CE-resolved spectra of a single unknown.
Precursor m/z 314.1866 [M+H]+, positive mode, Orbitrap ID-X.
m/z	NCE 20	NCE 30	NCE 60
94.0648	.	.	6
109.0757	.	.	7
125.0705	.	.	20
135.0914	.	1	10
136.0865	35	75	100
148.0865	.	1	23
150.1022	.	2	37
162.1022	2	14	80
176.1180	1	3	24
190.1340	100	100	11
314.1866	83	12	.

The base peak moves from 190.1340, C11H16N3+, at the lowest energy to 136.0865, C7H10N3+, at the highest.
{"fragments": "190.1340 C11H16N3+, 176.1180 C10H14N3+, 162.1022 C9H12N3+, 150.1022 C8H12N3+, 148.0865 C8H10N3+, 136.0865 C7H10N3+, 135.0914 C8H11N2+", "formula": "C18H23N3O2", "smiles": "COc1ccc(OC2CCN(c3ncc(C)c(C)n3)CC2)cc1"}
